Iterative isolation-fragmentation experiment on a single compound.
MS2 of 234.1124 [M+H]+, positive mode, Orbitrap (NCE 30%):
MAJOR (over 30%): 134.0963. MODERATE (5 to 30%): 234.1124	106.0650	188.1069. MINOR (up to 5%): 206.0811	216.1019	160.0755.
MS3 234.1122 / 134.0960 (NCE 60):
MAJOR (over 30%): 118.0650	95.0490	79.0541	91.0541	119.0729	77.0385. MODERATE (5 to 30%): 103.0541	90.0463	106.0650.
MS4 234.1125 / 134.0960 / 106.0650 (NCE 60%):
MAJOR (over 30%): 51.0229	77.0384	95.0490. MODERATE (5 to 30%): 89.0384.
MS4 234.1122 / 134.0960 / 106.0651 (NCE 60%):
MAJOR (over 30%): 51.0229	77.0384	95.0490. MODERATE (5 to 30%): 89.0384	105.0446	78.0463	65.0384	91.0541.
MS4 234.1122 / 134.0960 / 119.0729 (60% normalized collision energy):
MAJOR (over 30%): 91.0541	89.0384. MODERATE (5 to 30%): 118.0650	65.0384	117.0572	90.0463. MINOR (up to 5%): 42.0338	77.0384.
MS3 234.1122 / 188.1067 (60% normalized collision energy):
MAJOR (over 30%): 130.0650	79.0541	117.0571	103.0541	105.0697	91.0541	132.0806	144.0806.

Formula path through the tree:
C13H16NO3+, minus C4H4O3 gives C9H12N+, minus C2H4 gives C7H8N+
C13H16NO3+, minus C4H4O3 gives C9H12N+, minus C2H4 gives C7H8N+
C13H16NO3+, minus C4H4O3 gives C9H12N+, minus CH3 gives C8H9N+
C13H16NO3+, minus CH2O2 gives C12H14NO+
Which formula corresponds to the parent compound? C13H15NO3. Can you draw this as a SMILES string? CCc1ccccc1N1CC(C(=O)O)CC1=O.
